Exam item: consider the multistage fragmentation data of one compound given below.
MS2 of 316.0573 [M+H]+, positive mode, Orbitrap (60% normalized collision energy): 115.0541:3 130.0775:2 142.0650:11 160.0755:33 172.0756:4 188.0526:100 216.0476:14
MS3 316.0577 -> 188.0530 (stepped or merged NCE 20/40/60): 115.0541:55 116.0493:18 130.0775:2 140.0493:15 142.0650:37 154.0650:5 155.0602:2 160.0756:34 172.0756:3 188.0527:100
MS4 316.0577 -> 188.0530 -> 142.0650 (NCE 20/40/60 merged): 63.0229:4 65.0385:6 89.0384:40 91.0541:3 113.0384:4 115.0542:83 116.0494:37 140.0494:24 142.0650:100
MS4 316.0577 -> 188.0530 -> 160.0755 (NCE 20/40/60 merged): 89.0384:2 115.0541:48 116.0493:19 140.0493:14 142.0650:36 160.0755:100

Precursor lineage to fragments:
C15H14N3OS2+ -(C4H4N2OS)-> C11H10NS+ -(CH2S)-> C10H8N+
Question: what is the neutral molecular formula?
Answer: C15H13N3OS2
Question: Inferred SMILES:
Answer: Cc1cc(SCC(=O)Nc2nccs2)nc2ccccc12
